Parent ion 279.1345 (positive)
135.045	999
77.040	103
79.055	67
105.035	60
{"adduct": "[M+H]+", "formula": "C14H18N2O4", "diagnostic_ions": "77.040 = phenyl", "smiles": "CC1OCCN(Cc2cccc3c2OCO3)C1C(N)=O", "instrument": "Bruker timsTOF Pro 2", "collision_energy": "40 eV", "ccs": "159.6"}
